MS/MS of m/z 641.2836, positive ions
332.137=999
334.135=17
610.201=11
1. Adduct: [2M+Na]+
2. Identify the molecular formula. C18H19N3O2
3. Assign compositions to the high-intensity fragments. 332.137 C18H19N3NaO2+
4. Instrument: Bruker timsTOF Pro 2
5. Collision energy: 20 eV
6. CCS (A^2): 228.6
